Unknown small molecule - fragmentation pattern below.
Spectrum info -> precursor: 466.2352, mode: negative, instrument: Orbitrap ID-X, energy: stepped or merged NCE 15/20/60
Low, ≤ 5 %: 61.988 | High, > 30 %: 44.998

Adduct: [M+HCOO]-
Neutral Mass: 421.2365
Fragments: 44.998 CHO2-
Formula: C25H31N3O3
Smiles: CC(C)(C)OC(=O)N1CCC(C(CO)n2c(-c3ccccc3)nc3ccccc32)CC1
